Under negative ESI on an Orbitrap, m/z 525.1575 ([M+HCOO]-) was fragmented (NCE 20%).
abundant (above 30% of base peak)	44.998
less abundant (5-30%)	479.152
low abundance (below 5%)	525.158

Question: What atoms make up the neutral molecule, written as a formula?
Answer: C22H29ClN4O4S
Question: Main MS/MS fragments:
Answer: 479.152 C22H28ClN4O4S-
Question: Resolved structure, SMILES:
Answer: Cc1nn(-c2ccc(Cl)cc2)c(C)c1S(=O)(=O)N1CCC(C(=O)NCC2CCCO2)CC1
Question: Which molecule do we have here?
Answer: 1-{[1-(4-CHLOROPHENYL)-3,5-DIMETHYL-1H-PYRAZOL-4-YL]SULFONYL}-N-[(OXOLAN-2-YL)METHYL]PIPERIDINE-4-CARBOXAMIDE
